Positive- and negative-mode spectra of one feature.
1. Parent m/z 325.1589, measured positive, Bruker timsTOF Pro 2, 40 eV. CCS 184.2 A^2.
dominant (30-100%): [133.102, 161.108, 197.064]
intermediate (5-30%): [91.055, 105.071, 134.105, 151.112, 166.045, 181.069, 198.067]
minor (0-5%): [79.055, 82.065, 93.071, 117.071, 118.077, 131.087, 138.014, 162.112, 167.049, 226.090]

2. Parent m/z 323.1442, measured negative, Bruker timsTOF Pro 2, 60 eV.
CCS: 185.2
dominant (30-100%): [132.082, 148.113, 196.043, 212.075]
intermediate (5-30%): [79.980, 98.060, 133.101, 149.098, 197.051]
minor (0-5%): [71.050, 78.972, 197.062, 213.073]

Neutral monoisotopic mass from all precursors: 324.1516 from 325.1589 as [M+H]+, 324.1515 from 323.1442 as [M-H]-.
Elemental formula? C16H24N2O3S
Write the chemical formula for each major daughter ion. from the [M-H]- precursor, 212.075 C10H14NO2S-, 197.051 C9H11NO2S-, 196.043 C9H10NO2S-, 98.060 C5H8NO-, 79.980 H2NO2S-
Suggested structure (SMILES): C=CCNC(=O)CCNS(=O)(=O)c1ccc(C(C)(C)C)cc1
